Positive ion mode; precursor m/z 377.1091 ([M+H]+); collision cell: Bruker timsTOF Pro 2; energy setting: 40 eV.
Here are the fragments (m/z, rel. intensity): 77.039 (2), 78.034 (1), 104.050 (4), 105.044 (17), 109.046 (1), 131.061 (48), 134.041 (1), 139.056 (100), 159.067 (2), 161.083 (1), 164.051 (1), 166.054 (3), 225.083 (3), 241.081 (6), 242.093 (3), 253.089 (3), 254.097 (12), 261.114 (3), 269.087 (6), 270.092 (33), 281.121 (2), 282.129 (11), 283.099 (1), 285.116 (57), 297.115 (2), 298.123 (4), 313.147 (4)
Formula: C17H17FN4O3S
Smiles: CCn1c(-c2ccccn2)nnc1S(=O)(=O)Cc1ccc(OC)c(F)c1
